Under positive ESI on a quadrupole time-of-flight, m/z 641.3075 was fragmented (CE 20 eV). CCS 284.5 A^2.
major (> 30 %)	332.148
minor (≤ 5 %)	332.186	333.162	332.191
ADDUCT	[2M+Na]+
FORMULA	C17H19N5O
RDBE	11
